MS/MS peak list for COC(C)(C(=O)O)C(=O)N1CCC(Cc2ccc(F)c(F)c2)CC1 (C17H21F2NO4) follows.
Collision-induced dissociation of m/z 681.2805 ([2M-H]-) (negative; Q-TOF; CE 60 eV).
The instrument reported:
# Tall [30-100%]
127.0367 [C7H5F2-],181.0840 [C11H11F2-],210.1100 [C12H14F2N-],280.1160 [C15H16F2NO2-]
# Medium [5-30%]
85.0294 [C4H5O2-],102.0562 [C4H8NO2-],153.0525 [C9H7F2-],252.1210 [C14H16F2NO-]
# Short [0-5%]
179.0682 [C11H9F2-],232.1136
Ion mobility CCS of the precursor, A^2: 245.6
